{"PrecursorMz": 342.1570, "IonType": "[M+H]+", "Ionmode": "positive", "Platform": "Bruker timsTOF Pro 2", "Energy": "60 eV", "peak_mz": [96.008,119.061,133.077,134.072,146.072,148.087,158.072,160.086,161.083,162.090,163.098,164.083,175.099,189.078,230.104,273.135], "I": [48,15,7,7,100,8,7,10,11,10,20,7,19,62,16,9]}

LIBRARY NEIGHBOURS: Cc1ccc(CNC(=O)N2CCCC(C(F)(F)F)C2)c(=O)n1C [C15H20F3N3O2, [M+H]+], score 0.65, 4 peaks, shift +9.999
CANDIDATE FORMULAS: C17H19N5O3 (+2.7 ppm), C13H24FNO8 (+3.3 ppm), C11H20N9O2P (+5.8 ppm); 44 CHNOPSFCl formulas within 10 ppm
FORMULA: C17H19N5O3
FRAGMENTS: 189.078 C9H9N4O+, 175.099 C9H11N4+, 163.098 C8H11N4+, 146.072 C8H8N3+, 96.008 C4H2NO2+
SMILES: Cc1c(C)n(CC2CCCO2)c2ncnc(NC(=O)c3cocn3)c12
NAME: N-{5,6-dimethyl-7-[(oxolan-2-yl)methyl]-7H-pyrrolo[2,3-d]pyrimidin-4-yl}-1,3-oxazole-4-carboxamide
